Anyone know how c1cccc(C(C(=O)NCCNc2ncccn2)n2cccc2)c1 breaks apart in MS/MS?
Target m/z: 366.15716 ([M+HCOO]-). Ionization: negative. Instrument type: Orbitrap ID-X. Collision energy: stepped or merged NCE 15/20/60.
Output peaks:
(41.99802,70) CNO-; (44.99766,657); (156.08110,412) C11H10N-; (163.06173,509) C7H7N4O-; (320.15067,999) C18H18N5O-
